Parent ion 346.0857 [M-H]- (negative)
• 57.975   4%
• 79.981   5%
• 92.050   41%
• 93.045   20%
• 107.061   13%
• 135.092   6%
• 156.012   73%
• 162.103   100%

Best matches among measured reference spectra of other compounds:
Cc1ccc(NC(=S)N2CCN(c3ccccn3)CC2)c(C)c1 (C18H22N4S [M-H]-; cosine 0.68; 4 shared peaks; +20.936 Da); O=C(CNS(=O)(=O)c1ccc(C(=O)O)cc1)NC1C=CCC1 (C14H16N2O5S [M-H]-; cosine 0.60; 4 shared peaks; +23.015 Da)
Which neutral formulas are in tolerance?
C9H11F6N7O (+0.1 ppm), C16H17N3O4S (-2.9 ppm), C16H14FN3O5 (+3.5 ppm); 41 CHNOPSFCl formulas within 5 ppm
Best-fit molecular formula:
C16H17N3O4S
Major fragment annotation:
162.103 C9H12N3-; 156.012 C6H6NO2S-; 135.092 C8H11N2-; 107.061 C6H7N2-; 93.045 C5H5N2-; 92.050 C6H6N-; 79.981 H2NO2S-; 57.975 CNS-
What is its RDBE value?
10
Structure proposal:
C1CC(NS(=O)(=O)c2cccc(C(=O)O)c2)Cc2cnc(C)nc21
Instrument:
Orbitrap ID-X
Which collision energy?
NCE 60%
